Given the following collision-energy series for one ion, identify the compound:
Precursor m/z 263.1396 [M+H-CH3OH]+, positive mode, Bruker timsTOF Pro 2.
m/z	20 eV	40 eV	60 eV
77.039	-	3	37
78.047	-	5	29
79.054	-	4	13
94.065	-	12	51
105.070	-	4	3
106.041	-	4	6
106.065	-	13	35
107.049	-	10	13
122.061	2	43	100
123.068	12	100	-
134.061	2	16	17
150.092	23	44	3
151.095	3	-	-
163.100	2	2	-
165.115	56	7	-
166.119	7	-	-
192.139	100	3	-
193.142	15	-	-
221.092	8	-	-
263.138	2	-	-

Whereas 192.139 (C12H18NO+) is the most intense fragment under gentle conditions, 122.061 (C7H8NO+) prevails under harsh ones.
1. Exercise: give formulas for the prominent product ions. 192.139 C12H18NO+, 165.115 C10H15NO+, 150.092 C9H12NO+, 134.061 C8H8NO+, 123.068 C7H9NO+, 122.061 C7H8NO+, 107.049 C7H7O+, 106.065 C7H8N+
2. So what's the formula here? C15H22N2O4
3. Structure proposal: CNC(=O)C1(COC)CCCN1C(=O)c1oc(C)cc1C
4. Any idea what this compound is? 1-(3,5-dimethylfuran-2-carbonyl)-2-(methoxymethyl)-N-methylpyrrolidine-2-carboxamide
